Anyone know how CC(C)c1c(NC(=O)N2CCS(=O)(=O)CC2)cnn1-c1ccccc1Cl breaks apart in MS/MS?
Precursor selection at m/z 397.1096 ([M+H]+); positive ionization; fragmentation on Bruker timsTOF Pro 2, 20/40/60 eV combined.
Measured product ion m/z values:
138.0112 ; intensité 4
158.0480 ; intensité 3
165.0223 ; intensité 3
169.0770 ; intensité 6
184.0971 ; intensité 3
185.0601 ; intensité 4
219.0684 ; intensité 4 "C12H12ClN2+"
220.0288 ; intensité 27 "C10H7ClN3O+"
262.0752 ; intensité 100 "C13H13ClN3O+"
397.1113 ; intensité 88 "C17H22ClN4O3S+"
CCS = 195.5
